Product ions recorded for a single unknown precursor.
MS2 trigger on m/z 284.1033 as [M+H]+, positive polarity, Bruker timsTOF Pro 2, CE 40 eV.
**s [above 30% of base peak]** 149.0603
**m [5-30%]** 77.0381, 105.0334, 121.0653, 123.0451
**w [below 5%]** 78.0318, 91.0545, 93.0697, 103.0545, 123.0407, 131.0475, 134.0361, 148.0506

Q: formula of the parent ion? C15H14N3O3+
What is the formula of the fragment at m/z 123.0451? C7H7O2+
What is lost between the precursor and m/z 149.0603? C6H5N3O
Formula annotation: C15H13N3O3
Double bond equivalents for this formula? 11
Does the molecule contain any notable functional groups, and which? benzene ring, pyridine
Putative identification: 2-[(2,3-dihydro-1,4-benzodioxin-6-yl)methyl]-2H,3H-[1,2,4]triazolo[4,3-a]pyridin-3-one
Identify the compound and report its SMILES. O=c1n(Cc2ccc3c(c2)OCCO3)nc2ccccn12
